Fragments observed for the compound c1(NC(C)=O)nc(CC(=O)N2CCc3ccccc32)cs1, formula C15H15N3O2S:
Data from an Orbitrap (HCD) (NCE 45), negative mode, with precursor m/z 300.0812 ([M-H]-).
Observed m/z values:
MZ:300.080; rel_int:170; label:C15H14N3O2S-
MZ:258.070; rel_int:98; label:C13H12N3OS-
MZ:231.059; rel_int:135; label:C12H11N2OS-
MZ:181.007; rel_int:428; label:C7H5N2O2S-
MZ:155.028; rel_int:88; label:C6H7N2OS-
MZ:155.004; rel_int:182
MZ:138.996; rel_int:375; label:C5H3N2OS-
MZ:137.989; rel_int:91; label:C5H2N2OS-
MZ:118.066; rel_int:72; label:C8H8N-
MZ:116.050; rel_int:30; label:C8H6N-
MZ:113.017; rel_int:128; label:C4H5N2S-
MZ:112.993; rel_int:28
MZ:83.024; rel_int:1000
MZ:65.998; rel_int:33
MZ:57.975; rel_int:386
MZ:41.014; rel_int:27
